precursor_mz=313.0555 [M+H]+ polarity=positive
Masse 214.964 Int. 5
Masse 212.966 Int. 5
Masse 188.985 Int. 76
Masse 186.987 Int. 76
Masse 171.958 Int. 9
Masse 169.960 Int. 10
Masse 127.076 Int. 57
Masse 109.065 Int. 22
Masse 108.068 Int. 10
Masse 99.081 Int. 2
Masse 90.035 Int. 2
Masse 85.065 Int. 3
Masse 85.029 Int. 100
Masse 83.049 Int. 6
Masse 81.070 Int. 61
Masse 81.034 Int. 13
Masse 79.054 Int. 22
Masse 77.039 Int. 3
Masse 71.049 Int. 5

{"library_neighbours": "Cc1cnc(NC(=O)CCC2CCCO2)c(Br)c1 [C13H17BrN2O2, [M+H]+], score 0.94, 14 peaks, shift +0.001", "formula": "C13H17BrN2O2", "fragments": "186.987 C6H8BrN2+; 85.029 C4H5O2+; 81.070 C6H9+", "rdbe": "6", "smiles": "Cc1cc(NC(=O)CCC2CCCO2)ncc1Br", "instrument": "Bruker timsTOF Pro 2", "collision_energy": "40 eV", "ccs": "161.3"}
